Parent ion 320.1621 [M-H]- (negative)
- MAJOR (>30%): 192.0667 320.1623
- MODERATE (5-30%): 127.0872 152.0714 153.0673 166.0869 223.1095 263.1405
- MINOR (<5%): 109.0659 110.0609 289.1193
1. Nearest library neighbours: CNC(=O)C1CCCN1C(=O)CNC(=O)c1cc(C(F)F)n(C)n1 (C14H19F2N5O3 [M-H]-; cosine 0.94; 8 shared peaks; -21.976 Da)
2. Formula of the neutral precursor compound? C16H23N3O4
3. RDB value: 7
4. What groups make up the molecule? amide, pyrrolidine, furan
5. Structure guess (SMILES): O=C(NC)C1CCCN1C(=O)CNC(=O)c1ccoc1CCC
6. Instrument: Bruker timsTOF Pro 2
7. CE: 20 eV
8. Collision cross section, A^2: 176.7
